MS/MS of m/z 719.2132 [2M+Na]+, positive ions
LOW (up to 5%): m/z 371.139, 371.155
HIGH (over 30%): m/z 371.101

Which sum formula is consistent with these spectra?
C15H19F3N2O2S
Which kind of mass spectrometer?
Bruker timsTOF Pro 2
Energy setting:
20/40/60 eV combined
CCS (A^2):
241.7
